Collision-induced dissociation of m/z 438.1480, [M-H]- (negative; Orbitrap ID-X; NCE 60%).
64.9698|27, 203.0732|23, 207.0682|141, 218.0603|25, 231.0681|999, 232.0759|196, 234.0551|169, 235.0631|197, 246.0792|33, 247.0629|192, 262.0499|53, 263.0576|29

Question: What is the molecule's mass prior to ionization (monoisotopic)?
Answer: 439.1566
Question: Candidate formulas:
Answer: C16H22FN9O3S (+0.6 ppm), C17H26N7O3PS (-0.6 ppm), C23H25N3O4S (-3.0 ppm), C17H24F3N3O7 (-3.1 ppm); 102 CHNOPSFCl formulas within 5 ppm
Question: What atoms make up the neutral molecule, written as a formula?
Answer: C23H25N3O4S
Question: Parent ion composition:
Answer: C23H24N3O4S-
Question: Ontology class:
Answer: Organoheterocyclic compounds > Isoquinolines and derivatives > Isoquinolones and derivatives
Question: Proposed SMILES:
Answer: O=c1[nH]c2c(c3ccccc13)Cc1cc(S(=O)(=O)NCCCN3CCOCC3)ccc1-2
